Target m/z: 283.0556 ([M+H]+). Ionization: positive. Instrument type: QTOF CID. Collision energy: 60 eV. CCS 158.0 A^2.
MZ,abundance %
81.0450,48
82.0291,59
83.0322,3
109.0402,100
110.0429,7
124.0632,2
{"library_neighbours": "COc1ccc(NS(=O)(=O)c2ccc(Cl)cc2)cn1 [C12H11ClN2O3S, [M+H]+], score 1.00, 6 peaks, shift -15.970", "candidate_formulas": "C8H14ClF3O5 (+0.5 ppm), C12H11FN2O3S (+3.1 ppm), C9H15ClF4OS (+5.3 ppm), C10H15ClO7 (-8.2 ppm); 54 CHNOPSFCl formulas within 10 ppm", "formula": "C12H11FN2O3S", "fragments": "109.0402 C5H5N2O+, 81.0450 C4H5N2+", "smiles": "COc1ccc(NS(=O)(=O)c2ccccc2F)cn1"}
